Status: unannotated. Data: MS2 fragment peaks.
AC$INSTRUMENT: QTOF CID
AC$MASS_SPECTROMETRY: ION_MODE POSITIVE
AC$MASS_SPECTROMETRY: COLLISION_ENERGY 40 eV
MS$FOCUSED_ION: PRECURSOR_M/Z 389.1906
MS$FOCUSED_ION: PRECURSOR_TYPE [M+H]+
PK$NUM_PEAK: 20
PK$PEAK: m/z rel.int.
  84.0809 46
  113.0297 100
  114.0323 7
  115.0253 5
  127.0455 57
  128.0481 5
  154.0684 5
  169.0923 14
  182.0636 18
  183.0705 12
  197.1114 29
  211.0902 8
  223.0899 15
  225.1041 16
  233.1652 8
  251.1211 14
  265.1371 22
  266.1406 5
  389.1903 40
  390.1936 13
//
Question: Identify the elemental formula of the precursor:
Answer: C21H29N2O3S+
Question: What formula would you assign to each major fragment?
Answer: 197.1114 C10H17N2S+, 113.0297 C5H7NS+, 84.0809 C5H10N+
Question: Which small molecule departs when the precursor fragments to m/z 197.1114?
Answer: C11H12O3
Question: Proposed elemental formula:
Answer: C21H28N2O3S
Question: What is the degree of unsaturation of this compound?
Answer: 9
Question: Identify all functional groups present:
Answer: amide; methoxy; benzene ring; piperidine; thiazole
Question: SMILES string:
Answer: COc1ccc(OC2CCN(C(=O)c3sc(C)nc3CC(C)C)CC2)cc1
